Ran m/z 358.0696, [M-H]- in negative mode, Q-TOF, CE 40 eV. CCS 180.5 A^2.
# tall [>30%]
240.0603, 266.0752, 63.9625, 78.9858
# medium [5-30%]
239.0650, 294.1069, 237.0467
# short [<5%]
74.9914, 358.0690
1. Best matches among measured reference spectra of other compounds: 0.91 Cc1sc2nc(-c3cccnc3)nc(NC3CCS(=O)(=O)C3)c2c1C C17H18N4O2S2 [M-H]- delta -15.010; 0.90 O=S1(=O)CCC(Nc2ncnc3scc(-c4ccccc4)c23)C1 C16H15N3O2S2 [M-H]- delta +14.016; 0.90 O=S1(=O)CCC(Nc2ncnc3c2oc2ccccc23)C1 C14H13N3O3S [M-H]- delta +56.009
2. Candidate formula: C17H17N3O2S2
3. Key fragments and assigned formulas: 294.1069 C17H16N3S-, 266.0752 C15H12N3S-, 240.0603 C13H10N3S-, 239.0650 C14H11N2S-, 78.9858 CH3O2S-, 63.9625 O2S-
4. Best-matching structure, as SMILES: Cc1ccc(-c2csc3ncnc(NC4CCS(=O)(=O)C4)c23)cc1
5. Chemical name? 3-{[5-(4-methylphenyl)thieno[2,3-d]pyrimidin-4-yl]amino}-1lambda6-thiolane-1,1-dione
